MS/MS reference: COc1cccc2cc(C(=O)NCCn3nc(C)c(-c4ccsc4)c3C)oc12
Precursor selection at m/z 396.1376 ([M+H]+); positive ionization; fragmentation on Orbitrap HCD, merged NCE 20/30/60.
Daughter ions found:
117.033 : 24 C8H5O+
119.049 : 52 C8H7O+
175.039 : 746 C10H7O3+
177.048 : 28 C9H9N2S+
179.064 : 24 C9H11N2S+
203.058 : 68 C11H9NO3+
205.043 : 23
218.081 : 999 C12H12NO3+
396.138 : 546 C21H22N3O3S+
